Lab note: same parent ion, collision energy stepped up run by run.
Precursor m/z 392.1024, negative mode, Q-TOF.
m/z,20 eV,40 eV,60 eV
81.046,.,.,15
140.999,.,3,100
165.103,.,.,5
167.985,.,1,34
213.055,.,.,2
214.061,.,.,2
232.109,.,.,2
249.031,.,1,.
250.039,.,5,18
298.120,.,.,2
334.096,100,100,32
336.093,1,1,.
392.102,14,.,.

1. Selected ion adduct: [M-H]-
2. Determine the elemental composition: C18H20ClN3O5
3. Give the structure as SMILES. n1(C2CCOCC2)ncc(C(=O)Nc2ccc(OCC(=O)O)c(Cl)c2)c1C
